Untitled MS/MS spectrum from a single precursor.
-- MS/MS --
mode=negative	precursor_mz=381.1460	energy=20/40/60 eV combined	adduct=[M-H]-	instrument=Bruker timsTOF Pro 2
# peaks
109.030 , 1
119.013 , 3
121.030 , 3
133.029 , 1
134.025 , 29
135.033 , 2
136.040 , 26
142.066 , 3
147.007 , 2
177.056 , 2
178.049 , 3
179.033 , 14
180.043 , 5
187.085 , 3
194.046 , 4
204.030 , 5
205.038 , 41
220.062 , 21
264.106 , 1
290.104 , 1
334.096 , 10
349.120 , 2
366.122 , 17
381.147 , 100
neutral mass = 382.1529
fragments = 366.122 C20H18N2O5-; 334.096 C19H14N2O4-; 220.062 C11H10NO4-; 205.038 C10H7NO4-; 179.033 C9H7O4-
neutral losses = CH3 (a methyl radical) to 366.122
formula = C21H22N2O5
groups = ester; amide; phenol; methoxy; benzene ring; indole
smiles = COC(=O)C(NC(=O)CCc1c[nH]c2ccccc12)c1ccc(OC)c(O)c1
